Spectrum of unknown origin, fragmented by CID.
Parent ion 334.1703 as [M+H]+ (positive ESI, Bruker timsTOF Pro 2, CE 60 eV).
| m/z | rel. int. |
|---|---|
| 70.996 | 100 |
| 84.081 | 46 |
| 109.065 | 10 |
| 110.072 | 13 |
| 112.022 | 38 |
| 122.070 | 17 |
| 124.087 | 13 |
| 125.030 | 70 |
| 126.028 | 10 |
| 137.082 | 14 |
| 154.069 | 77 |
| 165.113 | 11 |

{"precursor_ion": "C16H24N5OS+", "fragments": "154.069 C8H12NS+, 125.030 C6H7NS+, 112.022 C5H6NS+", "formula": "C16H23N5OS", "smiles": "CCCCc1nc(CN2CCN(c3cnn(C)c3)C(=O)C2)cs1", "name": "4-[(2-butyl-1,3-thiazol-4-yl)methyl]-1-(1-methyl-1H-pyrazol-4-yl)piperazin-2-one"}
